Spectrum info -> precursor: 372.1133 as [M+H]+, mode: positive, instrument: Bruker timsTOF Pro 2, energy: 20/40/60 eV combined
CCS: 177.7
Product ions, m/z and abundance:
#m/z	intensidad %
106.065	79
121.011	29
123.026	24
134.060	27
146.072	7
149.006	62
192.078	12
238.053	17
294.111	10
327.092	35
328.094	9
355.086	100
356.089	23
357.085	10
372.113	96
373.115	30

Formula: C17H17N5O3S
Smiles: c1cc(CSc2nc3nc(C)c(CC(=O)O)c(C)n3n2)ccc1C(N)=O
